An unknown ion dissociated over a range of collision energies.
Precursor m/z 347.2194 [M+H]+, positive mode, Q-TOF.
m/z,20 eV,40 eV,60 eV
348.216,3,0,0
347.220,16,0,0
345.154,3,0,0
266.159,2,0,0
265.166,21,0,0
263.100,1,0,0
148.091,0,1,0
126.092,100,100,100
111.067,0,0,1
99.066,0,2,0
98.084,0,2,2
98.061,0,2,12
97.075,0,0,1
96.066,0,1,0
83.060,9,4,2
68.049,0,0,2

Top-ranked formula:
C17H26N6O2
Top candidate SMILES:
CCN1CCOC(CNC(=O)Cc2ccnn2C)C1c1nccn1C
Compound:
N-{[(2S,3S)-4-ethyl-3-(1-methyl-1H-imidazol-2-yl)morpholin-2-yl]methyl}-2-(1-methyl-1H-pyrazol-5-yl)acetamide
